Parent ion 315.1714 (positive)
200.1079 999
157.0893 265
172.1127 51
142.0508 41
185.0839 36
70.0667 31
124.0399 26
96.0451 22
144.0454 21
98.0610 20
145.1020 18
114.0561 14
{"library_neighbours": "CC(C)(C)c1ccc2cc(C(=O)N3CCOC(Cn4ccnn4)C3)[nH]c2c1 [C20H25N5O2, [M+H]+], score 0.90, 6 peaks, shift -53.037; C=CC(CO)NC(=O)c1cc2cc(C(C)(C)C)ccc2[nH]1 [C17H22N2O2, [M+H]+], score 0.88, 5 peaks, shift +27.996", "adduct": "[M+H]+", "neutral_mass": "314.1630", "formula": "C18H22N2O3", "fragments": "200.1079 C13H14NO+; 185.0839 C12H11NO+; 172.1127 C12H14N+; 157.0893 C11H11N+; 142.0508 C6H8NO3+", "smiles": "CC(C)(C)c1ccc2cc(C(=O)N3CCC(C(=O)O)C3)[nH]c2c1", "instrument": "Bruker timsTOF Pro 2", "collision_energy": "40 eV", "ccs": "183.7"}
